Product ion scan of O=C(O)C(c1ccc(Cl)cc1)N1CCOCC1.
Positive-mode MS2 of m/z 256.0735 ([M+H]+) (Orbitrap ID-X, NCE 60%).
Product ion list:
(42.034 2.2) [C2H4N+];(44.050 2.5) [C2H6N+];(51.023 2.0) [C4H3+];(53.039 7.8) [C4H5+];(70.065 9.1) [C4H8N+];(77.039 50.8) [C6H5+];(86.060 2.7) [C4H8NO+];(88.076 37.4) [C4H10NO+];(95.049 82.6);(103.055 2.1);(113.016 100.0) [C6H6Cl+];(134.037 4.4);(141.011 56.2) [C7H6ClO+];(169.006 3.4) [C8H6ClO2+]
